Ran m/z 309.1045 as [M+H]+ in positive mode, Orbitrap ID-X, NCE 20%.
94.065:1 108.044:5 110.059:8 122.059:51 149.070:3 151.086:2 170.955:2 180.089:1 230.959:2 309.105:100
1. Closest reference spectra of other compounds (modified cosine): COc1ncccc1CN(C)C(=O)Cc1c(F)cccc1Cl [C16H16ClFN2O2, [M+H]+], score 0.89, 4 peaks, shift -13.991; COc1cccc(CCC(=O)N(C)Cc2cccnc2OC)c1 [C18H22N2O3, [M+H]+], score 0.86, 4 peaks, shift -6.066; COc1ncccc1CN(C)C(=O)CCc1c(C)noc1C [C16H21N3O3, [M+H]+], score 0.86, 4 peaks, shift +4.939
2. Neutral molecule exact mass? 308.0972
3. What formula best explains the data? C15H14F2N2O3
4. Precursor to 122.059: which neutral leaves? C8H7F2NO2
5. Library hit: 2-(3,4-DIFLUOROPHENOXY)-N-[(2-METHOXYPYRIDIN-3-YL)METHYL]ACETAMIDE
6. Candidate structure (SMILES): COc1ncccc1CNC(=O)COc1ccc(F)c(F)c1
